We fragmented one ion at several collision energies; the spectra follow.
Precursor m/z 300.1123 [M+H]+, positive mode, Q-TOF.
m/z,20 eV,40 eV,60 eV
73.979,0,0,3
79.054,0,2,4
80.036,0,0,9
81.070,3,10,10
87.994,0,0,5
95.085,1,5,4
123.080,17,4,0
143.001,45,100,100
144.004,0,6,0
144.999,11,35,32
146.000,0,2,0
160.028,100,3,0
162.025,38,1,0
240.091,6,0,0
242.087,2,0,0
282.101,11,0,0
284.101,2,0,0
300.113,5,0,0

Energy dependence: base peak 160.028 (C5H7ClN3O+) at low CE -> 143.001 (C5H4ClN2O+) at high CE.
1. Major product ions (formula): 282.101 C13H17ClN3O2+, 160.028 C5H7ClN3O+, 143.001 C5H4ClN2O+, 123.080 C8H11O+
2. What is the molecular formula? C13H18ClN3O3
3. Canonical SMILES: Cn1cc(Cl)c(C(=O)NC2(CC(=O)O)CCCCC2)n1
4. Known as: 2-[1-(4-chloro-1-methyl-1H-pyrazole-3-amido)cyclohexyl]acetic acid
